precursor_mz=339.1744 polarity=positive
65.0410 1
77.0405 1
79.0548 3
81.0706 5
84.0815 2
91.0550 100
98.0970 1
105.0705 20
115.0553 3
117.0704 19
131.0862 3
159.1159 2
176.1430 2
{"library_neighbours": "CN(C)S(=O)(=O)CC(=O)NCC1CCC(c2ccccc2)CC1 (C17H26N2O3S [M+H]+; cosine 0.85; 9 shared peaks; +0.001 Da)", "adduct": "[M+H]+", "candidate_formulas": "C17H26N2O3S (+2.1 ppm), C16H28ClFO4 (+3.3 ppm), C12H27ClN6OS (+4.6 ppm); 44 CHNOPSFCl formulas within 10 ppm", "formula": "C17H26N2O3S", "precursor_ion": "C17H27N2O3S+", "fragments": "117.0704 C9H9+, 105.0705 C8H9+, 91.0550 C7H7+", "smiles": "CC1(c2ccccc2)CCCN(C(=O)C(N)CCS(C)(=O)=O)C1", "instrument": "Bruker timsTOF Pro 2", "collision_energy": "60 eV", "ccs": "176.8"}
